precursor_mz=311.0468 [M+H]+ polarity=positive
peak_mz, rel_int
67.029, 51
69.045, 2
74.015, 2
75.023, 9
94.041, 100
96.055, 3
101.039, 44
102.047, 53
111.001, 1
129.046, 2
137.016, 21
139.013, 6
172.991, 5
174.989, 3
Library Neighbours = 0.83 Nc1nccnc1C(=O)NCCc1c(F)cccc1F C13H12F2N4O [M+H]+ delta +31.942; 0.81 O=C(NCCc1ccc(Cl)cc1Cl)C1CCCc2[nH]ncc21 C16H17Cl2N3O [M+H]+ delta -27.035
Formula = C13H12Cl2N4O
Fragments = 102.047 C8H6+; 101.039 C8H5+; 94.041 C4H4N3+
Groups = amide; benzene ring; aryl chloride
Smiles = C(=O)(NCCc1c(Cl)cccc1Cl)c1nccnc1N
Name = 3-amino-N-[2-(2,6-dichlorophenyl)ethyl]pyrazine-2-carboxamide
Instrument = Bruker timsTOF Pro 2
Collision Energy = 60 eV
Ccs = 170.0
